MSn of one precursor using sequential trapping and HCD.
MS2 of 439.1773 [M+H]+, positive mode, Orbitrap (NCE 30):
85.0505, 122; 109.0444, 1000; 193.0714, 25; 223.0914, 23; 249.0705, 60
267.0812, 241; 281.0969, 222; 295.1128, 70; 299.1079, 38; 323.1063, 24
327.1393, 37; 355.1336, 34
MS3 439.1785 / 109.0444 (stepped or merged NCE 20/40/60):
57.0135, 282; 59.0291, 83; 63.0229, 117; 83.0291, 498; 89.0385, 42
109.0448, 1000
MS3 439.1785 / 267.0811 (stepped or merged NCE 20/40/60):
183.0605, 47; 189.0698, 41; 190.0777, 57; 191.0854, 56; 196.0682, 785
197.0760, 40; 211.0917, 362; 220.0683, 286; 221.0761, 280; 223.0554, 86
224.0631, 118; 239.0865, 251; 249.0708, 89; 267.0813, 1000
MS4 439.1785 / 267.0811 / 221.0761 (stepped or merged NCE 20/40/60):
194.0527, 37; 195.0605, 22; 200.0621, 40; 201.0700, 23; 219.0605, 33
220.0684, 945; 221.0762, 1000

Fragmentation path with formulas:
C23H24FN4O4+, minus C16H18N4O4 gives C7H6F+
Molecular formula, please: C23H23FN4O4
Structural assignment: CCOc1cc(C2C(C(=O)OC)=C(C)Nc3ncnn32)ccc1OCc1ccccc1F
